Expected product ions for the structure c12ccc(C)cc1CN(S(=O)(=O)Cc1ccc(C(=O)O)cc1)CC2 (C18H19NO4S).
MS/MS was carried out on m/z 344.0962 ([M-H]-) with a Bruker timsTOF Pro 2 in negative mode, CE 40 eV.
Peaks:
```text
63.9623; 12%,
64.9700; 16%,
90.0479; 20%,
134.0370; 33%,
144.0819; 15%,
209.0517; 29%,
210.0591; 100%,
236.1441; 7%
```
Collision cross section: 177.4
